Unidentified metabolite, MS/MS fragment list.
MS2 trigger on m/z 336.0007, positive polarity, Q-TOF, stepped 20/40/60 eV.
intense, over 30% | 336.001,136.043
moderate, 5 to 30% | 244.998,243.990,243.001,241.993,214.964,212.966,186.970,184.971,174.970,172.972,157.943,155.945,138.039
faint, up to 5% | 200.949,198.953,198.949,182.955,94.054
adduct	[M+H]+
formula	C10H14BrN3O3S
smiles	CCS(=O)(=O)N(C)CC(=O)Nc1ccc(Br)cn1
